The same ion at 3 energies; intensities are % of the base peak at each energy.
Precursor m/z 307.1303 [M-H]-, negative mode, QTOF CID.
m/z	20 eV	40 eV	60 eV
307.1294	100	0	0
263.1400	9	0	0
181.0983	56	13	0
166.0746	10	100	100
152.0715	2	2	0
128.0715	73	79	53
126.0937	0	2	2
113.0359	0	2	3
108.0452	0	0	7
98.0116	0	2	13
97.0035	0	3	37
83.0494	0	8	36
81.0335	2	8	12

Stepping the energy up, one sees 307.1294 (C15H19N2O5-) lose its lead to 166.0746 (C8H10N2O2-).
{"fragments": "181.0983 C9H13N2O2-; 166.0746 C8H10N2O2-; 128.0715 C6H10NO2-; 83.0494 C5H7O-; 81.0335 C5H5O-", "formula": "C15H20N2O5", "smiles": "Cc1ccoc1C(=O)N(C)CC(=O)N1CCCC(C(=O)O)C1", "name": "1-{2-[N-methyl-1-(3-methylfuran-2-yl)formamido]acetyl}piperidine-3-carboxylic acid"}
